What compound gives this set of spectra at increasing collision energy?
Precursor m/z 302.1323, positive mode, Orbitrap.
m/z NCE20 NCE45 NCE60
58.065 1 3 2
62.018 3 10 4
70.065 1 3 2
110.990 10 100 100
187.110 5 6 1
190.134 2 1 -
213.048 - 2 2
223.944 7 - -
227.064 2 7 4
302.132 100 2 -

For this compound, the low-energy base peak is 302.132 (C16H20N3OS+) and the high-energy base peak is 110.990 (C5H3OS+).
What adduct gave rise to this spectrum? [M+H]+
Fragment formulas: 110.990 C5H3OS+
Neutral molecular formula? C16H19N3OS
Structure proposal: CN1CCN(c2ccccc2NC(=O)c2cccs2)CC1
